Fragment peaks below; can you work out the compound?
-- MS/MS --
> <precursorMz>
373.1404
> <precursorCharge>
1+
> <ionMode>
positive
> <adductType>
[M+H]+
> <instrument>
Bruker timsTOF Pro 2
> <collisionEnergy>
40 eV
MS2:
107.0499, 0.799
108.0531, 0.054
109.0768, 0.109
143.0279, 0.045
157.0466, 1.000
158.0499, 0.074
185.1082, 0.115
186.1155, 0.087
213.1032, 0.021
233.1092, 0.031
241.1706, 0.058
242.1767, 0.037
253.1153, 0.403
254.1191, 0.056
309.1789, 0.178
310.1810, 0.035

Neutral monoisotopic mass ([M+H]+): 373.1404 - 1.0073 = 372.1331 Da
Of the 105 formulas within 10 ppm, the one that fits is C17H22F2N2O3S (+3.2 ppm, RDBE 7).
Going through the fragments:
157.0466 C8H7F2O+, loss of C9H16N2O2S
143.0279 C5H7N2OS+, loss of C12H16F2O2
Cleavage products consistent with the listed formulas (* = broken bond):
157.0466 *Cc1ccc(OC(F)F)cc1
Assigned: 1-butyl-2-{[4-(difluoromethoxy)phenyl]methanesulfonyl}-4,5-dimethyl-1H-imidazole / C17H22F2N2O3S / C(c1ccc(OC(F)F)cc1)S(=O)(=O)c1nc(C)c(C)n1CCCC
